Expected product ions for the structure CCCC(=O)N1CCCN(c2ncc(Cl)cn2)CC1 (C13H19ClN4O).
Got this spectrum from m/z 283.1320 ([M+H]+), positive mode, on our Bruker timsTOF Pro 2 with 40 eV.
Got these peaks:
- TALL: 142.0176 [C5H5ClN3+], 156.0331 [C6H7ClN3+], 170.0489 [C7H9ClN3+]
- MEDIUM: 185.0590 [C7H10ClN4+], 213.0905 [C9H14ClN4+]
- SHORT: 71.0496 [C4H7O+], 84.0809 [C5H10N+], 130.0169 [C4H5ClN3+], 158.0485 [C6H9ClN3+], 168.0328 [C7H7ClN3+], 182.0486 [C8H9ClN3+]
Ion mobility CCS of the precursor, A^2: 158.6
